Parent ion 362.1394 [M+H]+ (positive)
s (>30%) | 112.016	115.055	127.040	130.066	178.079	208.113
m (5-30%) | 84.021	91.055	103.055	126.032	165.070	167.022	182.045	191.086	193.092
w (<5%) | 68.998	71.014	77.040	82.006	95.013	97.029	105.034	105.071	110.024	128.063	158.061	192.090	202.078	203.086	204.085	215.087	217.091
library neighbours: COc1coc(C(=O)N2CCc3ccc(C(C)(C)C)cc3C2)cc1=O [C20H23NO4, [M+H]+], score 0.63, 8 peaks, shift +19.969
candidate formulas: C22H19NO4 (+2.0 ppm), C11H27N3O6S2 (-5.5 ppm), C12H18ClF2N9 (-5.7 ppm); 85 CHNOPSFCl formulas within 10 ppm
formula: C22H19NO4
precursor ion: C22H20NO4+
diagnostic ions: 91.055 = benzyl/tropylium
smiles: COc1coc(C(=O)N2CCc3ccccc3C2c2ccccc2)cc1=O
name: 5-methoxy-2-[(1R)-1-phenyl-1,2,3,4-tetrahydroisoquinoline-2-carbonyl]-4H-pyran-4-one
instrument: Bruker timsTOF Pro 2
collision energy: 60 eV
ccs: 185.3
